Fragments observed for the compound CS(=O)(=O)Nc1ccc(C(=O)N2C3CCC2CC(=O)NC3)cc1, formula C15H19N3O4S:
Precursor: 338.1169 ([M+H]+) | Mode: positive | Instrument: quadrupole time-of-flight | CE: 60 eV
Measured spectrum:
x=77.0399 y=7 <C6H5+>
x=91.0418 y=72 <C6H5N+>
x=92.0509 y=24 <C6H6N+>
x=93.0300 y=12
x=119.0371 y=100 <C7H5NO+>
x=120.0451 y=60 <C7H6NO+>
x=198.0189 y=7
x=198.0233 y=8 <C8H8NO3S+>
